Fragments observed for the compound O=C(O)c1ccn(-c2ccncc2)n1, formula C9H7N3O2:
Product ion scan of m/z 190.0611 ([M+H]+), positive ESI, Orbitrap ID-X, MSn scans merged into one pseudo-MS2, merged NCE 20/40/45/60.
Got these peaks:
[51.0229,6];[65.0385,14];[79.0415,30] [C5H5N+];[92.0494,12];[95.0602,8];[96.0443,11]
[118.0524,9];[119.0603,87];[146.0712,28] [C8H8N3+];[190.0615,100] [C9H8N3O2+]
